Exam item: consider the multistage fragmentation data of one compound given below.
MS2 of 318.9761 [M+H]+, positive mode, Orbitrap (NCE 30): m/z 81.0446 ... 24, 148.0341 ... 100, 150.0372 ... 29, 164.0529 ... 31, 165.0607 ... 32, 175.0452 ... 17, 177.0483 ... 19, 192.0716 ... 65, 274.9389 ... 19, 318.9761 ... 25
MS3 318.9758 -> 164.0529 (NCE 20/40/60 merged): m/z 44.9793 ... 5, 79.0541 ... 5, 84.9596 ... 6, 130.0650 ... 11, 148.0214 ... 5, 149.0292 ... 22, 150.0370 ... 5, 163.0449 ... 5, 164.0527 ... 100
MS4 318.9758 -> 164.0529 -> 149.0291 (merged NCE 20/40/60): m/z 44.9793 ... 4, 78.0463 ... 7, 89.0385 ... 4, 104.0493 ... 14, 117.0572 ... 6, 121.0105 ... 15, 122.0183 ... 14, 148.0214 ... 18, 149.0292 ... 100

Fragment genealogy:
C10H12IN2S+ -(CH2IN)-> C9H10NS+ -(CH3)-> C8H7NS+
Question: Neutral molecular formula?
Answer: C10H11IN2S
Question: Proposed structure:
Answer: Cc1sc(C)c(C2C=CNC=N2)c1I
